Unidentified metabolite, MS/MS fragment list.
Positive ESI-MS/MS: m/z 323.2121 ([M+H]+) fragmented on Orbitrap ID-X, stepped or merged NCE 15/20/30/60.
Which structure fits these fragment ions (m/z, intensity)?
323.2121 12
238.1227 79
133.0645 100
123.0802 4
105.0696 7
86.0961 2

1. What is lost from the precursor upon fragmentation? C5H11N (piperidine) to 238.1227
2. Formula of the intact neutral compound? C21H26N2O
3. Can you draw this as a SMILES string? Cc1ccc(C(=O)Nc2ccc(CN3CCCCC3)cc2)cc1C
4. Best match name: 3,4-dimethyl-N-[4-(1-piperidinylmethyl)phenyl]benzamide
